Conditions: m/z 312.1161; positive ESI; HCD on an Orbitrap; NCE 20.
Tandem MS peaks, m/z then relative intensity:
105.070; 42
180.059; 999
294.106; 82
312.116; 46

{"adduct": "[M+H]+", "formula": "C17H17N3OS", "rdbe": "11", "smiles": "c1cccc(CCC(=O)Nc2cc(-c3ccn[nH]3)sc2C)c1", "name": "N-[2-METHYL-5-(1H-PYRAZOL-5-YL)THIOPHEN-3-YL]-3-PHENYLPROPANAMIDE"}
